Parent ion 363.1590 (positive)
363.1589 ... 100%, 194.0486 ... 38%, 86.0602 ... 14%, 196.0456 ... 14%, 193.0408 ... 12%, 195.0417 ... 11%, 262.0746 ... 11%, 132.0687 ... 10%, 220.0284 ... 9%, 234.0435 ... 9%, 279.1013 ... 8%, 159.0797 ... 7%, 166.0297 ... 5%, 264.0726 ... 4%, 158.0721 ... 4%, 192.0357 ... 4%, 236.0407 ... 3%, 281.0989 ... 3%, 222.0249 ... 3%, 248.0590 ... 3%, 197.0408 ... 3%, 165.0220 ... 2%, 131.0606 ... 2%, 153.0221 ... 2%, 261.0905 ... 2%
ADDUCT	[M+H]+
NEUTRAL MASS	362.1510
CANDIDATE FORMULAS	C10H25Cl2FN8O (+1.3 ppm), C18H23ClN4O2 (+2.1 ppm), C16H22N6O2S (-2.1 ppm); 87 CHNOPSFCl formulas within 10 ppm
FORMULA	C18H23ClN4O2
SMILES	CC(C)(C)C(=O)NCCCC(=O)Nc1ccc(-n2ccnc2)c(Cl)c1
INSTRUMENT	Bruker timsTOF Pro 2
COLLISION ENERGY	stepped 20/40/60 eV
CCS	198.9
